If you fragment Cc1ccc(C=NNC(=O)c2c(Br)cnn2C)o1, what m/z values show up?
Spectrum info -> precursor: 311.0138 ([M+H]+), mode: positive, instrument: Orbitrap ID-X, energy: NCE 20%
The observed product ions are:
picco 108.044: 36 (C6H6NO+)
picco 160.971: 3 (C4H6BrN2+)
picco 186.950: 100 (C5H4BrN2O+)
picco 203.976: 7 (C5H7BrN3O+)
picco 204.960: 69
picco 228.972: 3 (C6H6BrN4O+)
picco 281.999: 3
picco 293.003: 4 (C11H10BrN4O+)
picco 311.013: 58 (C11H12BrN4O2+)
